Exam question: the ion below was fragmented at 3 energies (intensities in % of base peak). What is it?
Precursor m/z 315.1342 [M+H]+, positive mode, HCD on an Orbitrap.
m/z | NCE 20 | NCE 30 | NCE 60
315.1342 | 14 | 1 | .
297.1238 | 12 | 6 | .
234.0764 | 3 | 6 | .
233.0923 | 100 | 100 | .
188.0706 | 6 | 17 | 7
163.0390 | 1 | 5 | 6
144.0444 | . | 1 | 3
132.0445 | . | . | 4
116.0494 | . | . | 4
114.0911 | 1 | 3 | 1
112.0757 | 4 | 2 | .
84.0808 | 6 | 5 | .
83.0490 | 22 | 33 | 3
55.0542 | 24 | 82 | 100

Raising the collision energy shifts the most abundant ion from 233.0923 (C12H13N2O3+) to 55.0542 (C4H7+).
Key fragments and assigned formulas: 297.1238 C17H17N2O3+; 233.0923 C12H13N2O3+; 188.0706 C11H10NO2+; 83.0490 C5H7O+; 55.0542 C4H7+
Assigned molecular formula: C17H18N2O4
Structure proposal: c1cc(-c2cc(CNC(=O)C3CCC3)no2)cc2c1OCCO2
